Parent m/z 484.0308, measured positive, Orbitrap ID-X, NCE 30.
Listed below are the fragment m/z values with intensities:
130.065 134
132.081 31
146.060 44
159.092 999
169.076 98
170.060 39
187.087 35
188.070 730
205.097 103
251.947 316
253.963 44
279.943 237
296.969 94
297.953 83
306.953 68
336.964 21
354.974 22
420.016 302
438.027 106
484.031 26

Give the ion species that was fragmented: [M+H]+. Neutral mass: 483.0252. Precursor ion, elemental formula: C22H19BrN3O3S+. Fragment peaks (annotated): 438.027 C21H17BrN3OS+; 420.016 C21H15BrN3S+; 279.943 C11H7BrNOS+; 251.947 C10H7BrNS+; 205.097 C11H13N2O2+; 188.070 C11H10NO2+; 159.092 C10H11N2+; 130.065 C9H8N+. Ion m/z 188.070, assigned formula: C11H10NO2+. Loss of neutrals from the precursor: CH2O2 (formic acid (or H2O + CO)) to 438.027. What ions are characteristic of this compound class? 159.092 = tryptophan immonium; 130.065 = indolylmethyl (quinolinium). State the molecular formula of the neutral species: C22H18BrN3O3S. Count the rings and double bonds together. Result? 15. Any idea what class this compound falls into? Organic acids and derivatives / Carboxylic acids and derivatives. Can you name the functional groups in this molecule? carboxylic acid; amide; benzene ring; indole; thiazole; aryl bromide. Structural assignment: c1cccc2[nH]cc(CC(NC(=O)Cc3csc(-c4cccc(Br)c4)n3)C(=O)O)c12.
